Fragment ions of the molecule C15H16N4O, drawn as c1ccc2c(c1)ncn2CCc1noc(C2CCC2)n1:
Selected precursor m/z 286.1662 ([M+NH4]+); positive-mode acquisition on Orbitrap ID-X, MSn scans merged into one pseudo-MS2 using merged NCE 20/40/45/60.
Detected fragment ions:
msms <- data.frame(moz = c(172.050, 286.166, 90.034, 144.056, 63.023, 135.055, 98.096, 75.023, 108.044, 162.066, 117.045, 44.049, 96.081, 80.049, 89.038, 65.039, 64.018, 106.029, 70.065, 91.042),
  ab = c(1000, 705, 350, 331, 327, 254, 224, 171, 163, 156, 77, 63, 54, 44, 44, 44, 40, 34, 32, 31))
